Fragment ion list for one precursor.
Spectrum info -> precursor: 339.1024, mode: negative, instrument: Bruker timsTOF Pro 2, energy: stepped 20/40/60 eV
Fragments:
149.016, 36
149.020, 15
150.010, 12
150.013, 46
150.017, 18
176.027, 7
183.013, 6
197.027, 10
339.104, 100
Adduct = [M-H]-
Formula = C16H16N6OS
Smiles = C1CC(Nc2ncnc3sccc23)CCN1C(=O)c1cnccn1
